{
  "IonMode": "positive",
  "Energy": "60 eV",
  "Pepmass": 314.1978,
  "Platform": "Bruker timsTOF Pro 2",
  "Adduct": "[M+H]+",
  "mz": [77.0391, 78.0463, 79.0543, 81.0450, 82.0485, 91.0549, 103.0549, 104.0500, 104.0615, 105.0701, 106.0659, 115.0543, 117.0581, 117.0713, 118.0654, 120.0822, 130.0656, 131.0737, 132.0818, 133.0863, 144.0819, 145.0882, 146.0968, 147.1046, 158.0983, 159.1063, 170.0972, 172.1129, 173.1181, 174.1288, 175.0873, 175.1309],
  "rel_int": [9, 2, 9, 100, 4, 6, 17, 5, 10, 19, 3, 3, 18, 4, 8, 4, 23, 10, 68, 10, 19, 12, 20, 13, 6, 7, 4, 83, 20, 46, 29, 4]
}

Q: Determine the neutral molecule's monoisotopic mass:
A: 313.1903
Q: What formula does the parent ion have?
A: C17H24N5O+
Q: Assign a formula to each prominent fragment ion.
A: 175.0873 C10H11N2O+, 174.1288 C12H16N+, 172.1129 C12H14N+, 146.0968 C10H12N+, 144.0819 C10H10N+, 132.0818 C9H10N+, 130.0656 C9H8N+, 81.0450 C4H5N2+
Q: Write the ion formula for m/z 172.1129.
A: C12H14N+
Q: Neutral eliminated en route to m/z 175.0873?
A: C7H13N3
Q: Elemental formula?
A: C17H23N5O
Q: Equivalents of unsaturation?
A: 9
Q: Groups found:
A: aniline nitrogen; urea; benzene ring; pyrrolidine; pyrazole
Q: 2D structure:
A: c1cc(C(C)NC(=O)NCc2cc[nH]n2)cc(N2CCCC2)c1
